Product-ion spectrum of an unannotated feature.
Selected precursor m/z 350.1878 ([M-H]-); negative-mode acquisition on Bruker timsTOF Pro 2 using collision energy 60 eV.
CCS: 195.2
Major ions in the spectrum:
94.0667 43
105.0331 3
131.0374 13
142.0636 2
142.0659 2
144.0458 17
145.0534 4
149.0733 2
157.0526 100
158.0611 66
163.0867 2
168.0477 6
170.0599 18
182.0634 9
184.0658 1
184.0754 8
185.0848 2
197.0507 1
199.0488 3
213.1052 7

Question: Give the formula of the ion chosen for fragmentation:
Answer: C21H24N3O2-
Question: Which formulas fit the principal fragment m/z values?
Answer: 170.0599 C11H8NO-; 158.0611 C10H8NO-; 157.0526 C10H7NO-; 144.0458 C9H6NO-; 94.0667 C6H8N-
Question: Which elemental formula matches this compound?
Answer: C21H25N3O2
Question: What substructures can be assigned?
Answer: amide; methoxy; benzene ring; indole; piperidine
Question: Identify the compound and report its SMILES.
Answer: COc1ccc2[nH]cc(C3CCN(C(=O)c4c(C)ccn4C)CC3)c2c1
